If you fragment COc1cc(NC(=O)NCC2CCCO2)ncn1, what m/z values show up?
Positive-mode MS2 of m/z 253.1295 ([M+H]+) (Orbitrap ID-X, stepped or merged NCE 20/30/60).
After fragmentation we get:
mz,Abund,ion
42.034,8.2,C2H4N+
43.018,3.7,C2H3O+
56.049,2.5,C3H6N+
57.070,3.7,C4H9+
59.060,8.2,C2H7N2+
67.054,7.0,C5H7+
68.013,16.7,C3H2NO+
85.039,36.4,C3H5N2O+
85.065,19.2,C5H9O+
102.091,100.0,C5H12NO+
111.019,26.0,
126.066,53.5,C5H8N3O+
152.046,67.7,C6H6N3O2+
253.130,14.4,C11H17N4O3+
